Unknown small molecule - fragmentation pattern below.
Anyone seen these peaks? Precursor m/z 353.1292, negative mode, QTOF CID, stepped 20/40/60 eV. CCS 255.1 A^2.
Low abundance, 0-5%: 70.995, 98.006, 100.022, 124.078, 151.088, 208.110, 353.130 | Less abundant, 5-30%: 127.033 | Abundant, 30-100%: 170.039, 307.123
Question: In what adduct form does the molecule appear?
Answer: [M+HCOO]-
Question: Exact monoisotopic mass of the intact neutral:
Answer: 308.1307
Question: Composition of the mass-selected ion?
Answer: C15H21N4O4S-
Question: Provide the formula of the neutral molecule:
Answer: C14H20N4O2S
Question: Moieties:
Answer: urea; thiazole
Question: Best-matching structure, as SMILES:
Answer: CCc1noc(CC)c1CNC(=O)NCc1scnc1C
